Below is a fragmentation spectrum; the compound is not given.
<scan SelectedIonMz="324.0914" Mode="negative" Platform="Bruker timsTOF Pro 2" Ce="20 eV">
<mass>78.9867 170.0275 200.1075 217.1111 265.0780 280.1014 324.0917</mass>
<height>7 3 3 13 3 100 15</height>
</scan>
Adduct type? [M-H]-. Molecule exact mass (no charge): 325.0984. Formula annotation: C15H19NO5S. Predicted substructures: carboxylic acid; amide; sulfone; benzene ring. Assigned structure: CC(CC(=O)Nc1cc(C(=O)O)cc(S(C)(=O)=O)c1)C1CC1.
